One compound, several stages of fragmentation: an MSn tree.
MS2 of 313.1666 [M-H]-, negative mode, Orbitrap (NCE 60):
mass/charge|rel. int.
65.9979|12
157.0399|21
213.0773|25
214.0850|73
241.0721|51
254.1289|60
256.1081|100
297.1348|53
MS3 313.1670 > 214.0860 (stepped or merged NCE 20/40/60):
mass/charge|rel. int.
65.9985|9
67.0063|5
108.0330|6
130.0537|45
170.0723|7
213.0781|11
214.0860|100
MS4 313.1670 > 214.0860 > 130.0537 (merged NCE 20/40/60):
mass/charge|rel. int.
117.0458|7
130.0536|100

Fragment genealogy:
C17H21N4O2- -(C6H11O)-> C11H10N4O- -(C3H4N2O)-> C8H6N2-
Formula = C17H22N4O2
Smiles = COc1cc(Nc2ccc(NC(=O)CC(C)C)cc2)nc(C)n1
